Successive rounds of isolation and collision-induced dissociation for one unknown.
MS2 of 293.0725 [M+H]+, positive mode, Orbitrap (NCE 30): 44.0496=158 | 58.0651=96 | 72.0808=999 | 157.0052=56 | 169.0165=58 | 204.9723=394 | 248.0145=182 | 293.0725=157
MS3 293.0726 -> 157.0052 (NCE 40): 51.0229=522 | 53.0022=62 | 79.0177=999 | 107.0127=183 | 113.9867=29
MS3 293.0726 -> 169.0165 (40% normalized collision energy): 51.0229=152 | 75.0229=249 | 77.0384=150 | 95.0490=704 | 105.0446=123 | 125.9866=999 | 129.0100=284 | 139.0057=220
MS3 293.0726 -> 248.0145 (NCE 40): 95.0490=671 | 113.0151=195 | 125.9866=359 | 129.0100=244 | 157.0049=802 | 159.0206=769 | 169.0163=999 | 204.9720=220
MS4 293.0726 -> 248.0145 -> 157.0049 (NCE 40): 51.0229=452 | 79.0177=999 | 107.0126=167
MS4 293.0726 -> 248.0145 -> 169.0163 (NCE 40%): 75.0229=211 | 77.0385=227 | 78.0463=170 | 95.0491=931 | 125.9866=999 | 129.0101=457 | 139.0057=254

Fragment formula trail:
C11H18ClN2O3S+ -(C2H7N)-> C9H11ClNO3S+
{"formula": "C11H17ClN2O3S", "smiles": "c1cc(OC)c(Cl)cc1S(=O)(=O)NCCNCC"}
